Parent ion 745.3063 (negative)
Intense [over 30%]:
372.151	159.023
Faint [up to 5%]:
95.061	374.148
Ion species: [2M-H]-. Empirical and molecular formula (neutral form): C18H23N5O2S. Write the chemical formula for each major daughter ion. 159.023 C5H7N2O2S-. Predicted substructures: aniline nitrogen; sulfonamide; benzene ring; imidazole; pyrazole. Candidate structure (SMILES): CCn1cc(S(=O)(=O)Nc2ccc3[nH]c(C4CCCCC4)nc3c2)cn1. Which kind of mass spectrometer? Bruker timsTOF Pro 2. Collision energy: stepped 20/40/60 eV. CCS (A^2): 261.1.
